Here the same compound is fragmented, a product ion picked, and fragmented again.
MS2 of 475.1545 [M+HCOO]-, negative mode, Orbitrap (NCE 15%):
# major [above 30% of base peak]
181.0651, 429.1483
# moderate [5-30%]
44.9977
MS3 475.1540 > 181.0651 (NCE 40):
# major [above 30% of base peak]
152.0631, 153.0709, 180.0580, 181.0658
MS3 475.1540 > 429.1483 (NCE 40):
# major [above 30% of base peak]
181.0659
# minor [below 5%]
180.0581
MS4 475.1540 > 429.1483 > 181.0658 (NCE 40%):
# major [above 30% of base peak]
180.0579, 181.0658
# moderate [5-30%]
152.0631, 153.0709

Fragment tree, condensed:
C23H27N2O7S- -(CH2O2)-> C22H25N2O5S- -(C9H16N2O4S)-> C13H9O-
- Formula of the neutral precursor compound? C22H26N2O5S
- In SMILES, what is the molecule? COC1(CNC(=O)C2c3ccccc3Oc3ccccc32)CCN(S(C)(=O)=O)CC1
- Which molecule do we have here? N-[(1-methanesulfonyl-4-methoxypiperidin-4-yl)methyl]-9H-xanthene-9-carboxamide
